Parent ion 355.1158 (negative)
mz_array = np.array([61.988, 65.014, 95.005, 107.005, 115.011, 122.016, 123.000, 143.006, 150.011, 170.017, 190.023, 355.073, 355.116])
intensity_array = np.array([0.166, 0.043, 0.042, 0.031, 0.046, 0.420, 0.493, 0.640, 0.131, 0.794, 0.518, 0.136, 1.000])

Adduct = [M+Cl]-
Formula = C13H19F3N4O2
Precursor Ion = C13H19ClF3N4O2-
Fragments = 190.023 C6H3F3N3O-; 170.017 C6H2F2N3O-; 122.016 C5HFN3-
Smiles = CC1(C)CC(NC(=O)Nc2cnn(CC(F)(F)F)c2)CCO1
Instrument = Orbitrap ID-X, MSn scans merged into one pseudo-MS2
Collision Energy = NCE 15/20/40/60 merged
